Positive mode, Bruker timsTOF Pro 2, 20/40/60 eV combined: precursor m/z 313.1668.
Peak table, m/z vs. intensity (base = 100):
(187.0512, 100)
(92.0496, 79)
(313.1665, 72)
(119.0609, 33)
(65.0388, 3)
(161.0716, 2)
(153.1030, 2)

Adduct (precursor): [M+H]+
Give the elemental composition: C17H20N4O2
Assigned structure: Cc1ccc2ncc(C(=O)N3CCC4CCC(C3)N4)c(=O)n2c1
